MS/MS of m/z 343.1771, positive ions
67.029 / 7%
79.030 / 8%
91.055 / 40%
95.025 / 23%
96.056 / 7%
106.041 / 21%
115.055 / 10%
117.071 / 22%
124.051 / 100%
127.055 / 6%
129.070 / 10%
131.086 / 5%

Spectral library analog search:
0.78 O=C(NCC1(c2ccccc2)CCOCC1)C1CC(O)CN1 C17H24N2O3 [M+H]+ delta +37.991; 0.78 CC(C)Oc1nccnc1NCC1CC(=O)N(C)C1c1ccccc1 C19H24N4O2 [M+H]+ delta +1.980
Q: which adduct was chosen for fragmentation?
[M+H]+
What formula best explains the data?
C18H22N4O3
Which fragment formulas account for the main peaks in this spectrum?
124.051 C5H6N3O+; 95.025 C4H3N2O+; 91.055 C7H7+
Identify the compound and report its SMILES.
CN1C(=O)CC(CNc2cncc(OCCO)n2)C1c1ccccc1
Which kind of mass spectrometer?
Bruker timsTOF Pro 2
CE:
60 eV
CCS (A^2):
178.4
